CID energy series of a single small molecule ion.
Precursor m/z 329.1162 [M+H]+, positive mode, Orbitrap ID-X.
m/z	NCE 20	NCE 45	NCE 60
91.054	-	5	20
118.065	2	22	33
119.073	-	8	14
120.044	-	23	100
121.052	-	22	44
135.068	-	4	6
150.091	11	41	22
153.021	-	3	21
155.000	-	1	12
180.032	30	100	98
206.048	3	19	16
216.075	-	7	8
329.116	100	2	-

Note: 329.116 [C17H18ClN4O+] is the top peak at low CE, replaced by 120.044 [C7H6NO+] once the energy is high.
Question: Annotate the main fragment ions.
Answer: 206.048 C10H9ClN3+, 180.032 C8H7ClN3+, 153.021 C7H6ClN2+, 150.091 C9H12NO+, 120.044 C7H6NO+, 119.073 C8H9N+, 118.065 C8H8N+, 91.054 C7H7+
Question: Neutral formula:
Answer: C17H17ClN4O
Question: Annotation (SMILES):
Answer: COc1ccccc1N1CCN(c2ncc(C#N)cc2Cl)CC1
